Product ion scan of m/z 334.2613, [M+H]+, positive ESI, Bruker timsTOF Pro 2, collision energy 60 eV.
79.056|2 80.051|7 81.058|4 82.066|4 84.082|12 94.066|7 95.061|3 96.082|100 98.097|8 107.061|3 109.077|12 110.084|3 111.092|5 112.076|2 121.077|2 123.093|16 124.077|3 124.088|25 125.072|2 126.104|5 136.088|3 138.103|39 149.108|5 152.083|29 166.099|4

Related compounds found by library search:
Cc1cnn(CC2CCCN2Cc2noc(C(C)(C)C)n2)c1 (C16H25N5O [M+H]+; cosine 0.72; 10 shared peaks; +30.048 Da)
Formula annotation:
C18H31N5O
Major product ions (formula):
152.083 C7H10N3O+, 138.103 C7H12N3+, 124.088 C6H10N3+, 123.093 C7H11N2+, 109.077 C6H9N2+, 98.097 C6H12N+, 96.082 C6H10N+, 84.082 C5H10N+
What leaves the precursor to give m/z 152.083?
C11H22N2
Can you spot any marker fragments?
84.082 = tetrahydropyridinium (piperidine type)
Connectivity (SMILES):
Cc1nn(C)c(C)c1NC(=O)CN1CCCC1CN1CCCCC1
